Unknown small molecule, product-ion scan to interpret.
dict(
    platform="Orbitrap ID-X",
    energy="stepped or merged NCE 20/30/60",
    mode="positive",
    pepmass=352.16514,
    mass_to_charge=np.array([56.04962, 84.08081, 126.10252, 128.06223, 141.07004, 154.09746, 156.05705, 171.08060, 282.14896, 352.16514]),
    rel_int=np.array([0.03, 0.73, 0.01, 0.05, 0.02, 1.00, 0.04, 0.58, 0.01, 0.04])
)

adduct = [M+H]+
formula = C20H21N3O3
smiles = c1(C2CCCCN2C(=O)Cc2cccc3ccc(OC)cc23)ncon1
